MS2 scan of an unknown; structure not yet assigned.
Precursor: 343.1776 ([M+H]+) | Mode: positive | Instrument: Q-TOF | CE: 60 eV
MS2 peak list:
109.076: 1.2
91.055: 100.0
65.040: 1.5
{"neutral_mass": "342.1692", "formula": "C18H22N4O3", "rdbe": "10", "groups": "amide; lactam; benzene ring; morpholine; pyrazole", "name": "4-benzyl-5-oxo-N-[3-(1H-pyrazol-1-yl)propyl]morpholine-3-carboxamide", "smiles": "O=C(NCCCn1cccn1)C1COCC(=O)N1Cc1ccccc1"}
